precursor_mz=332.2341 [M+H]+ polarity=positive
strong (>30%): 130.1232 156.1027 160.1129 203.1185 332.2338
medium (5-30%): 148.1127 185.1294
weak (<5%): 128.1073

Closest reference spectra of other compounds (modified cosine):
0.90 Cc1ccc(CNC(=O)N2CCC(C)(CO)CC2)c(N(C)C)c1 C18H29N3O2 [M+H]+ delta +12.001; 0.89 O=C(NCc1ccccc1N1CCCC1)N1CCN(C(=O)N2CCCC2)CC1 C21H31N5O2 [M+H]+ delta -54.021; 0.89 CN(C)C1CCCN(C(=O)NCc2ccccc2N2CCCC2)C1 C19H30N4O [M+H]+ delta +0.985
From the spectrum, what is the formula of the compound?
C19H29N3O2
Can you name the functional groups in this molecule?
aniline nitrogen; urea; benzene ring; pyrrolidine
Tentative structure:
N1(c2ccccc2CNC(=O)N(CC)CC2CCCO2)CCCC1
Which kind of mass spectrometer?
Bruker timsTOF Pro 2
Collision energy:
20 eV
Collision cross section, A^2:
179.8
